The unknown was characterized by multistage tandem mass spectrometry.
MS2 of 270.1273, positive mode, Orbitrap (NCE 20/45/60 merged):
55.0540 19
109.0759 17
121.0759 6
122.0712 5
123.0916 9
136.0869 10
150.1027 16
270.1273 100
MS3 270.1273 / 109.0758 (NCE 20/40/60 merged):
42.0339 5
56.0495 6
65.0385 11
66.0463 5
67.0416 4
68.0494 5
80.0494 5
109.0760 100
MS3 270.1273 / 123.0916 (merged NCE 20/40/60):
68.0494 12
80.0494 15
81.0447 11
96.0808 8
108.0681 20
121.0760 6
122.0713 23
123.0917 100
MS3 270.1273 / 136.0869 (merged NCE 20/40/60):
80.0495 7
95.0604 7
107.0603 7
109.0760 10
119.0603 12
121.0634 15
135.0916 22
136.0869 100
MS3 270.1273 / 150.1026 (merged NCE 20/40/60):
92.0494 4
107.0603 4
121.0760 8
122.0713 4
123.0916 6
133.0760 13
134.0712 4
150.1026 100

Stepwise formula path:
C12H20N3O2S+, minus C6H11NO2S gives C6H9N2+
C12H20N3O2S+, minus C5H9NO2S gives C7H11N2+
C12H20N3O2S+, minus C5H10O2S gives C7H10N3+
C12H20N3O2S+, minus C4H8O2S gives C8H12N3+
1. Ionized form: [M+H]+
2. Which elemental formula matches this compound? C12H19N3O2S
3. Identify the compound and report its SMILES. n1cc2c(n1C)CCCN(S(=O)(=O)CCC=C)C2
4. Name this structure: 5-(but-3-ene-1-sulfonyl)-1-methyl-1H,4H,5H,6H,7H,8H-pyrazolo[4,3-c]azepine
